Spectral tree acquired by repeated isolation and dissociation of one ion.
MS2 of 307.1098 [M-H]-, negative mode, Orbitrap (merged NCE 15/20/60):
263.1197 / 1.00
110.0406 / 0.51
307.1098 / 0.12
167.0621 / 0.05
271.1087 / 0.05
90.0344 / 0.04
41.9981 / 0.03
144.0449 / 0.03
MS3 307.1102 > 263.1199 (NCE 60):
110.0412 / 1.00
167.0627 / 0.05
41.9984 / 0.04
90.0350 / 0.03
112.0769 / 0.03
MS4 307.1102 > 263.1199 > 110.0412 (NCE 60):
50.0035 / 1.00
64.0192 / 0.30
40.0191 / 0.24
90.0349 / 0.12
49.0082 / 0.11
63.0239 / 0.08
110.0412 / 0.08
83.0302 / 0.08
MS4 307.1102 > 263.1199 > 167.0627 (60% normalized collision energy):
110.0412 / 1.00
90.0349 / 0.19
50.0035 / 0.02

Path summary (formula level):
C15H16FN2O4- -(CO2)-> C14H16FN2O2- -(C8H11NO2)-> C6H5FN-
C15H16FN2O4- -(CO2)-> C14H16FN2O2- -(C6H8O)-> C8H8FN2O-
formula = C15H17FN2O4
smiles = O=C(CN1CCCCCC1=O)Nc1ccc(F)c(C(=O)O)c1
